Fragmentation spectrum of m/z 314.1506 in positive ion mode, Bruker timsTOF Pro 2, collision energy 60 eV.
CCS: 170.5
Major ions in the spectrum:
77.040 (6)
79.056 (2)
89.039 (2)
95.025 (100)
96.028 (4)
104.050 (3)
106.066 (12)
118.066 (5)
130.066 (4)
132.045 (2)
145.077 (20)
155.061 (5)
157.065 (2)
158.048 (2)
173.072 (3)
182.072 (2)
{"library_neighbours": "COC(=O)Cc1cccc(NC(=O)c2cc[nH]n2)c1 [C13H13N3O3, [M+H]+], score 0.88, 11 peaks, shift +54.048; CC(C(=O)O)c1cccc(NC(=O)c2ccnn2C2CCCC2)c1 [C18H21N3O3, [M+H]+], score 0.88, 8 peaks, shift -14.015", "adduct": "[M+H]+", "neutral_mass": "313.1426", "formula": "C17H19N3O3", "fragments": "145.077 C9H9N2+, 118.066 C8H8N+, 106.066 C7H8N+, 104.050 C7H6N+, 95.025 C4H3N2O+, 77.040 C6H5+", "smiles": "O=C(O)Cc1cccc(NC(=O)c2ccnn2CC2CCC2)c1"}
